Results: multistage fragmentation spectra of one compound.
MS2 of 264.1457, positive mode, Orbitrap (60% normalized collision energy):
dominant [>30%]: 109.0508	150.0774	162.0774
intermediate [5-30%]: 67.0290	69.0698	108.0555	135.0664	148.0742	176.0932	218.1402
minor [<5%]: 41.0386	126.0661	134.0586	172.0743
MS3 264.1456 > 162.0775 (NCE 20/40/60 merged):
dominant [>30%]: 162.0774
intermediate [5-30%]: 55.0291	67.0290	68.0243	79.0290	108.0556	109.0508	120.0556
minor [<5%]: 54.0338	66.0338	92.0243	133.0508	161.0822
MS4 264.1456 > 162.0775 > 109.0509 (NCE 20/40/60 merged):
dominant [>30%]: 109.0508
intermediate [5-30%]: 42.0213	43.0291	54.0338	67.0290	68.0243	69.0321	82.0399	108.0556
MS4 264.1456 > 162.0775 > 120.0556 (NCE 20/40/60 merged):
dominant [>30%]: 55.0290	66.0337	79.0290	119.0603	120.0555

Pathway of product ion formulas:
C12H18N5O2+ -(C5H10O2)-> C7H8N5+ -(C3H3N)-> C4H5N4+
C12H18N5O2+ -(C5H10O2)-> C7H8N5+ -(CH2N2)-> C6H6N3+
In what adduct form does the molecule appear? [M+H]+
Give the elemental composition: C12H17N5O2
Translate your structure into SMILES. CCCCC(Nc1cc(C)nc2ncnn12)C(=O)O
